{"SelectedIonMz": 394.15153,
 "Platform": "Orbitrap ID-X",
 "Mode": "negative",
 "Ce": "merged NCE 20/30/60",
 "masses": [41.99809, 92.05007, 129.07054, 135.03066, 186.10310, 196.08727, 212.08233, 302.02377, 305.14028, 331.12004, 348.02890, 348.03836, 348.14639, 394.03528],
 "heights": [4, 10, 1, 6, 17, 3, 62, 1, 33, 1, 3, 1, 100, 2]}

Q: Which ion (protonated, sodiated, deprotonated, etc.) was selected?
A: [M+HCOO]-
Q: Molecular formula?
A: C19H19N5O2
Q: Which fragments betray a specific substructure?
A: 41.99809 = cyanate
Q: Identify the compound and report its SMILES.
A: Cc1cc(C)cc(-c2cc(NC(=O)c3ccc(NC(N)=O)cc3)n[nH]2)c1
